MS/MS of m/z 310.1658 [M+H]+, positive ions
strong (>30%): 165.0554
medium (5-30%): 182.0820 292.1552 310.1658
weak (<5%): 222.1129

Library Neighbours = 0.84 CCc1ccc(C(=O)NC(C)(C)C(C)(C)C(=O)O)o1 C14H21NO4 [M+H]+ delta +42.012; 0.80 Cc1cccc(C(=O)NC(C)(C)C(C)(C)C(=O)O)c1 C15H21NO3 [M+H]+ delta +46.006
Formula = C16H23NO5
Smiles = COc1cccc(C(=O)NC(C)(C)C(C)(C)C(=O)O)c1OC
Name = 3-[(2,3-dimethoxyphenyl)formamido]-2,2,3-trimethylbutanoic acid
Instrument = Bruker timsTOF Pro 2
Collision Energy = 20 eV
Ccs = 169.9
